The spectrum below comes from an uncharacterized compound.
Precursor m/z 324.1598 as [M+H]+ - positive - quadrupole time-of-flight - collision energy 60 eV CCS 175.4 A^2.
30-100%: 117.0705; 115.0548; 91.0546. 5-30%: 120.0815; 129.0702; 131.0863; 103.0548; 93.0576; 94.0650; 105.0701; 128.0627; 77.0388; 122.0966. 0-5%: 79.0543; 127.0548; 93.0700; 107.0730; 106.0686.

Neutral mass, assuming [M+H]+: 324.1598 - 1.0073 = 323.1525 Da.
formula_candidates=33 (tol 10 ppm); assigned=C20H21NO3; error=+1.2 ppm; rdbe=11
Proposed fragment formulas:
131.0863 C10H11+, loss of C10H11NO3
129.0702 C10H9+, loss of C10H13NO3
120.0815 C8H10N+, loss of C12H12O3
117.0705 C9H9+, loss of C11H13NO3
115.0548 C9H7+, loss of C11H15NO3
103.0548 C8H7+, loss of C12H15NO3
91.0546 C7H7+, loss of C13H15NO3; benzyl/tropylium
Substructures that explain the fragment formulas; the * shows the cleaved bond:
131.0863 *CC1CCc2ccccc21
129.0702 *CC1CCc2ccccc21
120.0815 *Nc1cccc(C(*)C)c1
117.0705 *C1CCc2ccccc21
The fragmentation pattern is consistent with C(=O)(CC1CCc2ccccc21)Nc1cccc(C(C)C(=O)O)c1, formula C20H21NO3.
